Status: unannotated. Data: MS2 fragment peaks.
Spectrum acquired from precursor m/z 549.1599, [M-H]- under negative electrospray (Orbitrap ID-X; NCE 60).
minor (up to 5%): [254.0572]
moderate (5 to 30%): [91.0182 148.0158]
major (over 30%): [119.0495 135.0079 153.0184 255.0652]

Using [M-H]-, the arithmetic 549.1599 + 1.0073 gives 550.1672 Da for M.
Candidates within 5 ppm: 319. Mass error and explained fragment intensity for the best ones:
C19H27FN6O12 +0.1 ppm, 100%
C27H31FO9S -0.2 ppm, 100%
C23H22N10O7 -0.2 ppm, 100%
C26H30O13 -2.7 ppm, 100%
Tied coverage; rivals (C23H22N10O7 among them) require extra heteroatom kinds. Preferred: C26H30O13, -2.7 ppm, RDBE 12.
Taking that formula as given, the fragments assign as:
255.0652 C15H11O4-, loss of C11H18O9
254.0572 C15H10O4-, loss of C11H19O9
153.0184 C7H5O4-, loss of C19H24O9
135.0079 C7H3O3-, loss of C19H26O10
119.0495 C8H7O-, loss of C18H22O12
91.0182 C6H3O-, loss of C20H26O12
Fragmentation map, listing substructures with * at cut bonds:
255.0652 *Oc1ccc(C=CC(=O)c2ccc(O)cc2O)cc1
254.0572 *Oc1ccc(C=CC(=O)c2ccc(O)cc2O)cc1
135.0079 *C(=O)c1ccc(O)cc1O
119.0495 *C=Cc1ccc(O*)cc1
Assigned: Isoliquiritin apioside / C26H30O13 / O=C(C=Cc1ccc(OC2OC(CO)C(O)C(O)C2OC2OCC(O)(CO)C2O)cc1)c1ccc(O)cc1O
NP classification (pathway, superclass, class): Shikimates and Phenylpropanoids > Flavonoids
What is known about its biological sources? Glycyrrhiza uralensis, Glycyrrhiza inflata and others
